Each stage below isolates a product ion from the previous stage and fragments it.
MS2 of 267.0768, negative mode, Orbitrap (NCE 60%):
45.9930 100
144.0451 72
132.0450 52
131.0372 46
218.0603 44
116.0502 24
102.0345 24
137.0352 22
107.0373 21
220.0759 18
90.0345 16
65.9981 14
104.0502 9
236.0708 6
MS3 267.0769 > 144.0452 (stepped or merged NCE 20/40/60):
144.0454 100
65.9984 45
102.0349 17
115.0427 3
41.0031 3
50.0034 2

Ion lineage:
C15H11N2O3- -(C6H5NO2)-> C9H6NO-
{"adduct": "[M-H]-", "formula": "C15H12N2O3", "smiles": "O=C(C=CNc1cccc([N+](=O)[O-])c1)c1ccccc1"}
